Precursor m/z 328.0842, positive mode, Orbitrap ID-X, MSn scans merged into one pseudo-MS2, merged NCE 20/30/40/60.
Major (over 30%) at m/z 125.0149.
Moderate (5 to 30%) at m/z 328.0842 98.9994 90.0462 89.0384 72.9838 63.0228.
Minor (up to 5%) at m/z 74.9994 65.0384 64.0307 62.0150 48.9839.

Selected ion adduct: [M+H]+
If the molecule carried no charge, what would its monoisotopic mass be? 327.0775
Write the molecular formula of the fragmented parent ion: C17H15ClN3O2+
Fragment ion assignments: 125.0149 C7H6Cl+, 90.0462 C7H6+, 89.0384 C7H5+
Identify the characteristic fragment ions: 125.0149 = chlorobenzyl
Predicted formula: C17H14ClN3O2
Suggested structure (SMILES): Cc1c(C(=O)OCc2ccccc2Cl)nnn1-c1ccccc1
